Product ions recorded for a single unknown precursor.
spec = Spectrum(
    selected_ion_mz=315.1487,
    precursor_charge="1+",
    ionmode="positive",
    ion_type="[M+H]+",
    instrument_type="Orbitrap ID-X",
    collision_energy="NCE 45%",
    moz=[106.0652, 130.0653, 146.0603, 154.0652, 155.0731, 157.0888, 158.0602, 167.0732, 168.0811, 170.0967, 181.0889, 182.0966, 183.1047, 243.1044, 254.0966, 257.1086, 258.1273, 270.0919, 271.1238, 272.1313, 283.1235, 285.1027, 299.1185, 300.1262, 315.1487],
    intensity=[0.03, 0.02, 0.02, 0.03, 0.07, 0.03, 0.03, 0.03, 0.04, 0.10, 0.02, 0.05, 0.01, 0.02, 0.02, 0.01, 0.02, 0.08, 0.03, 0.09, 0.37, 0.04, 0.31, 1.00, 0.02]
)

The [M+H]+ assignment implies a neutral mass of 315.1487 - 1.0073 = 314.1414 Da.
Against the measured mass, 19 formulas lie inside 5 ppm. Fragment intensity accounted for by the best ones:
C11H16F2N8O -0.3 ppm, 99%
C21H18N2O -1.6 ppm, 99%
C8H17F3N8O2 -3.9 ppm, 88%
Tied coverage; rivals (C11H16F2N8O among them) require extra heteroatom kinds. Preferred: C21H18N2O, -1.6 ppm, RDBE 14.
My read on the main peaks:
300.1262 C20H16N2O+, loss of a methyl radical (CH3)
299.1185 C20H15N2O+, loss of CH4
283.1235 C20H15N2+, loss of CH4O
272.1313 C19H16N2+, loss of C2H3O
170.0967 C12H12N+, loss of C9H7NO
Observed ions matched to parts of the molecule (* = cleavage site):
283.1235 *Nc1ccccc1C(*)=Cc1ccc(N(C)C)c2ccccc12
170.0967 *c1ccc(N(C)C)c2ccccc12
The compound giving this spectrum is MAZ51, C21H18N2O, SMILES CN(C)c1ccc(C=C2C(=O)Nc3ccccc32)c2ccccc12.
